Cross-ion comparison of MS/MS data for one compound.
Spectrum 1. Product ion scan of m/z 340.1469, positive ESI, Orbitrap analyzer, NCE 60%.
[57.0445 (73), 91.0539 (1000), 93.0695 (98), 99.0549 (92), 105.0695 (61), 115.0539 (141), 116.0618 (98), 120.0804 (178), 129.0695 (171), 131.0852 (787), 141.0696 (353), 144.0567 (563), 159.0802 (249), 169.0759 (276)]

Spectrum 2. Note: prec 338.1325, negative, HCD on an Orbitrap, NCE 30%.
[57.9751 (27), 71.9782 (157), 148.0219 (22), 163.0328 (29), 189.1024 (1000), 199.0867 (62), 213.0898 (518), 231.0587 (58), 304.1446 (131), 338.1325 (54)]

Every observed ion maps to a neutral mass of 339.1396 from 340.1469 as [M+H]+, 339.1398 from 338.1325 as [M-H]-.
Formula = C19H21N3OS
Fragments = from the [M+H]+ precursor, 169.0759 C11H9N2+; 159.0802 C11H11O+; 141.0696 C11H9+; 131.0852 C10H11+; 91.0539 C7H7+
Smiles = c1(CNC(=S)NNC(=O)C2CC2c2ccc(C)cc2)ccccc1
